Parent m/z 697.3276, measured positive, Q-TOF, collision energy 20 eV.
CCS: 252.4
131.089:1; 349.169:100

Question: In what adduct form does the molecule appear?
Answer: [2M+H]+
Question: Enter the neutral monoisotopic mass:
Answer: 348.1586
Question: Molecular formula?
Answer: C20H20N4O2
